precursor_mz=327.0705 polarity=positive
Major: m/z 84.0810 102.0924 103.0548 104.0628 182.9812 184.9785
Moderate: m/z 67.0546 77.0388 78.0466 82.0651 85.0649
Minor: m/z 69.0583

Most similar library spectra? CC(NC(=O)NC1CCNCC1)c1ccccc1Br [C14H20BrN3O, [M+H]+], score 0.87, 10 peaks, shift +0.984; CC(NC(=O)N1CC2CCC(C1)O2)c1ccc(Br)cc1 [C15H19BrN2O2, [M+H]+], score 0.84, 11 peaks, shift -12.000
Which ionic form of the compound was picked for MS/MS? [M+H]+
MONOISOTOPIC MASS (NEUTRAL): 326.0630
MolecularFormula: C14H19BrN2O2
What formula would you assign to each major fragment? 104.0628 C8H8+, 102.0924 C5H12NO+, 84.0810 C5H10N+
Diagnostic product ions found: 77.0388 = phenyl
Can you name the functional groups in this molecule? alcohol, urea, benzene ring, pyrrolidine, aryl bromide
Which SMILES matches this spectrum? Cc1cccc(CNC(=O)N2CCCC2CO)c1Br
Instrument: Bruker timsTOF Pro 2
Collision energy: 60 eV
Collision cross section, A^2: 166.2
